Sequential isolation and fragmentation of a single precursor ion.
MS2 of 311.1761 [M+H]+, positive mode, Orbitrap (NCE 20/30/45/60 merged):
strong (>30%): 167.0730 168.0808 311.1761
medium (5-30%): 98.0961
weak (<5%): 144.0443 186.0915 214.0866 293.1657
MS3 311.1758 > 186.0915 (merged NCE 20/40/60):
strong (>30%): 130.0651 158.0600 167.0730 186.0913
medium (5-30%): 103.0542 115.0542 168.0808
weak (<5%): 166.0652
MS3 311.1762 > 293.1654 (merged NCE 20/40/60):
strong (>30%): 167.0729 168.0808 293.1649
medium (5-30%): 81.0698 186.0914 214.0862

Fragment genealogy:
C19H23N2O2+ -(H2O)-> C19H21N2O+
FORMULA: C19H22N2O2
SMILES: CC1CCC(O)CN1C(=O)c1nc2ccccc2cc1C1CC1
NAME: rac-(3R,6R)-1-(3-cyclopropylquinoline-2-carbonyl)-6-methylpiperidin-3-ol
